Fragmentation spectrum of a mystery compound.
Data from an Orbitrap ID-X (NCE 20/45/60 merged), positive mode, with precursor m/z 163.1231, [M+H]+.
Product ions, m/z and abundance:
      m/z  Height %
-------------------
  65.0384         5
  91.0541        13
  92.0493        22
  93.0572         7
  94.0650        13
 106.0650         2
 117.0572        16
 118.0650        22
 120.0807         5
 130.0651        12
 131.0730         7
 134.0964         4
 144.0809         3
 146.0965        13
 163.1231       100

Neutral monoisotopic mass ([M+H]+): 163.1231 - 1.0073 = 162.1158 Da
A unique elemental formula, C10H14N2, is obtained at 5 ppm (+0.8 ppm; RDBE 5).
Reading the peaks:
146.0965 C10H12N+, loss of ammonia (H3N)
131.0730 C9H9N+, loss of CH6N
130.0651 C9H8N+, loss of CH7N
118.0650 C8H8N+, loss of C2H7N
117.0572 C8H7N+, loss of C2H8N
94.0650 C6H8N+, loss of C4H7N
93.0572 C6H7N+, loss of C4H8N
92.0493 C6H6N+, loss of C4H9N
91.0541 C7H7+, loss of C3H8N2
Assigned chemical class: Alkaloids and derivatives
Annotated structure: 3-(piperidin-2-yl)pyridine (C10H14N2), c1(C2CCCCN2)cccnc1
